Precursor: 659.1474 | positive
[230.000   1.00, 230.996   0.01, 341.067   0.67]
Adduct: [2M+Na]+
Neutral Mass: 318.0787
Formula: C14H14N4O3S
Groups: carboxylic acid, amide, piperidine, thiazole, pyrimidine
Smiles: O=C(O)C1CCCCN1C(=O)c1csc(-c2ncccn2)n1
Instrument: Bruker timsTOF Pro 2
Collision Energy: 40 eV
Ccs: 236.7
